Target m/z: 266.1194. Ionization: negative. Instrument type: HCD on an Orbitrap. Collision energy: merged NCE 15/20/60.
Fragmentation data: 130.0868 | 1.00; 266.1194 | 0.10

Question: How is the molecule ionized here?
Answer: [M-H]-
Question: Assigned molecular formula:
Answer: C14H18FNO3
Question: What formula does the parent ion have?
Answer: C14H17FNO3-
Question: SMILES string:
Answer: CCC(C)N(CC(=O)O)C(=O)Cc1ccccc1F
